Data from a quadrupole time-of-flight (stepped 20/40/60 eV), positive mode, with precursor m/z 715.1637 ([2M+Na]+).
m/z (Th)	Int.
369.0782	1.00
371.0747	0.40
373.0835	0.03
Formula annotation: C18H16ClFN2O2.
